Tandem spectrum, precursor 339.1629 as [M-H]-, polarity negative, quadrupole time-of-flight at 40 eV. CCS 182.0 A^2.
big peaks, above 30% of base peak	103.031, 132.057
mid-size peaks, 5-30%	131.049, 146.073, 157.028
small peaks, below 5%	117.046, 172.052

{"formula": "C19H21FN4O", "groups": "amide; aniline nitrogen; nitrile; benzene ring; pyridine; aryl fluoride", "smiles": "CN(CC(=O)NCC(C)(C)c1ccc(F)cc1)c1ccc(C#N)cn1"}
